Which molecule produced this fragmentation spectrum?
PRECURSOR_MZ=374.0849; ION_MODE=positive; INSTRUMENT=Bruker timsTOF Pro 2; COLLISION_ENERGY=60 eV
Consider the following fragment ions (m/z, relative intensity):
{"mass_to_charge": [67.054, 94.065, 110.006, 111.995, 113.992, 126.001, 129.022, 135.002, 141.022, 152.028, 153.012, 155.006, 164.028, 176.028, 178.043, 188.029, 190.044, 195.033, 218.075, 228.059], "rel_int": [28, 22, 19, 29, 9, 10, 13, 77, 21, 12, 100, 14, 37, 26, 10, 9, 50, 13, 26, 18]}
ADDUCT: [M+H]+
NEUTRAL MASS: 373.0764
PRECURSOR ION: C17H17ClN5OS+
FORMULA: C17H16ClN5OS
SMILES: N1(c2ncnc3sccc23)CCCC(C(=O)Nc2ccc(Cl)cn2)C1
NAME: N-(5-chloropyridin-2-yl)-1-{thieno[2,3-d]pyrimidin-4-yl}piperidine-3-carboxamide
